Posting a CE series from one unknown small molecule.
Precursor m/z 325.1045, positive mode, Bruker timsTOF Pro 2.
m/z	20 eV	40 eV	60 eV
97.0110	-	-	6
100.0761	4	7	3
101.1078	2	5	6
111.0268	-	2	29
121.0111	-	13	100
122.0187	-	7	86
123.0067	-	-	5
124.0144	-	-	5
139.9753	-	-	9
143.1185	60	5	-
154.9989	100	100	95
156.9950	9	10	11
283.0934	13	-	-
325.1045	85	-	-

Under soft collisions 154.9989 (C7H7S2+) leads; under hard collisions 121.0111 (C7H5S+) leads.
Ion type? [M+H]+. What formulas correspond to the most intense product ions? 283.0934 C13H19N2OS2+, 154.9989 C7H7S2+, 143.1185 C7H15N2O+, 122.0187 C7H6S+, 121.0111 C7H5S+, 111.0268 C6H7S+. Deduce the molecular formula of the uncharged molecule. C15H20N2O2S2. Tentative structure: C1CCN(C(C)=O)CCN1C(=O)C1SCCc2sccc21.
